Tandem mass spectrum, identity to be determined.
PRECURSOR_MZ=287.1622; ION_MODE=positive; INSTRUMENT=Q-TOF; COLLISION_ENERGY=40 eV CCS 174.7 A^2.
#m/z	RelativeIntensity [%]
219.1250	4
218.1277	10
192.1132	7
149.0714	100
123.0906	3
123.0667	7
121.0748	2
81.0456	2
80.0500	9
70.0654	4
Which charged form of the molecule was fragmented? [M+H]+
Candidate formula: C14H18N6O
Elucidated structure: CC1c2nncn2CCN1C(=O)c1cc(C2CC2)nn1C
